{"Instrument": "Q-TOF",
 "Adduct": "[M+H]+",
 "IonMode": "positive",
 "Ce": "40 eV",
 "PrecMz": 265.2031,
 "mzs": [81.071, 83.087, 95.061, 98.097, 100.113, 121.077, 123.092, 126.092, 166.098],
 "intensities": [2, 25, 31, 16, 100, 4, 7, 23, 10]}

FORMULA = C14H24N4O
SMILES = Cc1[nH]ncc1CCCNC(=O)N1CCCCC1C
